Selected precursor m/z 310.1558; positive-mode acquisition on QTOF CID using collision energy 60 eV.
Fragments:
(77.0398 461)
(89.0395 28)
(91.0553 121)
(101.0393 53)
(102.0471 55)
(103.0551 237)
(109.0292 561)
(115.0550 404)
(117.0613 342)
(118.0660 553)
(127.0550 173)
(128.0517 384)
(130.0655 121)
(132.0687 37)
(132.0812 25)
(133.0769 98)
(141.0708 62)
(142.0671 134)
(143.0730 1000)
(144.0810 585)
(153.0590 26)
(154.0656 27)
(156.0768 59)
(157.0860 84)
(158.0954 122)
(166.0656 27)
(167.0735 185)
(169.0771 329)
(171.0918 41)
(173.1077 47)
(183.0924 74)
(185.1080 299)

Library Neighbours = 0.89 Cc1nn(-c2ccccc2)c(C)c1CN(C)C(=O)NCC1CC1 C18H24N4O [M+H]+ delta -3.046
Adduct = [M+H]+
Formula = C18H19N3O2
Groups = amide; benzene ring; furan; pyrazole
Smiles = Cc1ccc(C(=O)NCc2c(C)nn(-c3ccccc3)c2C)o1
